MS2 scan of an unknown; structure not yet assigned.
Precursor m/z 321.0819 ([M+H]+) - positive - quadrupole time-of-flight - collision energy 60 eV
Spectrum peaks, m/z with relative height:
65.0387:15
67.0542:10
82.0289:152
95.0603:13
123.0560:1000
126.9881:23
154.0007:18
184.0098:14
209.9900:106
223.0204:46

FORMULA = C14H13FN4O2S
SMILES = COc1cc(F)cc2sc(NC(=O)c3cnn(C)c3C)nc12
NAME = N-(6-fluoro-4-methoxy-1,3-benzothiazol-2-yl)-1,5-dimethyl-1H-pyrazole-4-carboxamide
